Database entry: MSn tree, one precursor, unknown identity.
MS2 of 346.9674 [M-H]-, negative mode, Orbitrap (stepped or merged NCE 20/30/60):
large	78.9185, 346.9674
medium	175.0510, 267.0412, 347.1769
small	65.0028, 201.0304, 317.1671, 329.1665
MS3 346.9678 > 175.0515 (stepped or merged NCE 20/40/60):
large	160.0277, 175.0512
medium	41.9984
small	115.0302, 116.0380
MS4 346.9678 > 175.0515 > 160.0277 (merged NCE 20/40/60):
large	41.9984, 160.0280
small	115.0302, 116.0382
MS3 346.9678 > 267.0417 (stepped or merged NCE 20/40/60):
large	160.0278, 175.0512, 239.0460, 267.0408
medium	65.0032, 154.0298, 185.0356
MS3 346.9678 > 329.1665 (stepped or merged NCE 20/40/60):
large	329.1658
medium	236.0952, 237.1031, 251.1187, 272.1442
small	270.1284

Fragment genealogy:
C14H8BrN2O4- -(C5HBrO2)-> C9H7N2O2- -(CH3)-> C8H4N2O2-
C14H8BrN2O4- -(BrH)-> C14H7N2O4-
FORMULA: C14H9BrN2O4
SMILES: CN1C(=O)c2ccc(NC(=O)c3ccc(Br)o3)cc2C1=O
NAME: 5-bromo-N-(2-methyl-1,3-dioxo-2,3-dihydro-1H-isoindol-5-yl)furan-2-carboxamide
